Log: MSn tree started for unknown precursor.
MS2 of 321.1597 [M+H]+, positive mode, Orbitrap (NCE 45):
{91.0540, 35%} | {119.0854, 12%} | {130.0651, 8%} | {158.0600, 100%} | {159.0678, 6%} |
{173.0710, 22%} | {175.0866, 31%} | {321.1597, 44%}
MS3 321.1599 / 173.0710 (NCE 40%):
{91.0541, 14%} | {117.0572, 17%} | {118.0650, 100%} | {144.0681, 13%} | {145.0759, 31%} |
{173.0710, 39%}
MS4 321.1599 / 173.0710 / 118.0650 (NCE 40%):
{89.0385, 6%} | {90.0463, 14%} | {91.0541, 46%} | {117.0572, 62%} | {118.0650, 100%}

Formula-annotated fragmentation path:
C20H21N2O2+, minus C10H12O gives C10H9N2O+, minus C2HNO gives C8H8N+
Proposed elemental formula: C20H20N2O2
Structure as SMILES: c1cocc1-c1ccc(CNC(=O)C(CC)c2ccccc2)cn1
